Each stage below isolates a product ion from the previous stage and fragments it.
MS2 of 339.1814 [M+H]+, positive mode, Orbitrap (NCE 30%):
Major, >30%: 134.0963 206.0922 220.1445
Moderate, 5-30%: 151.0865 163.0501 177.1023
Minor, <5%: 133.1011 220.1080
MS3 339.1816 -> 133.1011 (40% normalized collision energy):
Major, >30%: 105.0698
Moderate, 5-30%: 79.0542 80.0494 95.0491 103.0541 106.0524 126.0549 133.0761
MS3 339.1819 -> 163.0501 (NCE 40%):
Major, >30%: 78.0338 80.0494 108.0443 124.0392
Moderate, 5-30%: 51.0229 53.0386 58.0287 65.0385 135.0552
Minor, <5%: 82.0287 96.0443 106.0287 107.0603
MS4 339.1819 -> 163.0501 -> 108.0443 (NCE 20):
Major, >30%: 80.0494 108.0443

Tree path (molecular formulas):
C19H23N4O2+ -(C9H10N4O2)-> C10H13+
C19H23N4O2+ -(C11H16N2)-> C8H7N2O2+ -(C2HNO)-> C6H6NO+
What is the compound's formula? C19H22N4O2. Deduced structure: CNC(=O)c1ccc(C(=O)N2CCN(C)CC2c2ccccc2)cn1. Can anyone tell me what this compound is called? N-methyl-5-(4-methyl-2-phenylpiperazine-1-carbonyl)pyridine-2-carboxamide.
